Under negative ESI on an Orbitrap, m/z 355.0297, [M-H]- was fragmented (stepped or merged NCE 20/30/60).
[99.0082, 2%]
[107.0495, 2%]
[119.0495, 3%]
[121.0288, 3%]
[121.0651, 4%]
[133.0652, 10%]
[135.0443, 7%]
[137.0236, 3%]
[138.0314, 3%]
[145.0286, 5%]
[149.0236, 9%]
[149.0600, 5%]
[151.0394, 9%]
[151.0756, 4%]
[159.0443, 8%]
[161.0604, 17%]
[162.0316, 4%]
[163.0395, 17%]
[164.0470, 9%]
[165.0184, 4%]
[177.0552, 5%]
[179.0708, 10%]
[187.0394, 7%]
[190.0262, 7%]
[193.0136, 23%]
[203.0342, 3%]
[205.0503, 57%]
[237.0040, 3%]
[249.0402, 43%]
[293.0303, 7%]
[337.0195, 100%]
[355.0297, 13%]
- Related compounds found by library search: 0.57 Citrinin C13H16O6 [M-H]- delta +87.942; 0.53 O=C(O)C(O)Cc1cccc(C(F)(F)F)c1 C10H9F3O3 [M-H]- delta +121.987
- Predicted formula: C14H12O11
- Annotated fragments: 337.0195 C14H9O10-; 249.0402 C12H9O6-; 193.0136 C9H5O5-
- Neutral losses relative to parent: H2O (water) to 337.0195
- Any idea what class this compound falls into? Benzenoids > Benzene and substituted derivatives
- Identity: (2R)-2-[(3S)-3-carboxy-5,6,7-trihydroxy-1-oxo-3,4-dihydro-1H-2-benzopyran-4-yl]butanedioic acid
- Give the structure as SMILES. O=C(O)CC(C(=O)O)C1c2c(cc(O)c(O)c2O)C(=O)OC1C(=O)O
- Natural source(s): Phyllanthus emblica, Terminalia chebula and 1 more
